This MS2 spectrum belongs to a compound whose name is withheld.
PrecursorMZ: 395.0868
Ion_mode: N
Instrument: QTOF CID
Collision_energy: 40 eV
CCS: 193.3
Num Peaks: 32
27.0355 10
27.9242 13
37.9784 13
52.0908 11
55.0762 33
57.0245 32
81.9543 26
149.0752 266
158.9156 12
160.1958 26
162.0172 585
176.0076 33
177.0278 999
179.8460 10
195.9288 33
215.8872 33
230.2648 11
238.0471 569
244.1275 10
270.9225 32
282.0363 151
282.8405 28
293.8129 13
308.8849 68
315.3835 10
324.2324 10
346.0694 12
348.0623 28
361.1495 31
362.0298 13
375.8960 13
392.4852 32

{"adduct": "[M-H]-", "formula": "C18H15F3N2O5", "smiles": "O=C(O)C1CN(C(=O)c2ccc(Oc3ccc(C(F)(F)F)cn3)cc2)CCO1"}
